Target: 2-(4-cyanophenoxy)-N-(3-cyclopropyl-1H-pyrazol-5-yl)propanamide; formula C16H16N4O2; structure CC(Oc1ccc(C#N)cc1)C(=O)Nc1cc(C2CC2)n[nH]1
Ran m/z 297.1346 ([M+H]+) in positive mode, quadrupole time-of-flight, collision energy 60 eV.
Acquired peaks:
77.0385 / 194 = C6H5+
80.0496 / 999
95.0609 / 204 = C5H7N2+
96.0560 / 696 = C4H6N3+
97.0635 / 246
122.0718 / 650 = C6H8N3+
123.0794 / 477 = C8H11O+
160.0874 / 189 = C9H10N3+
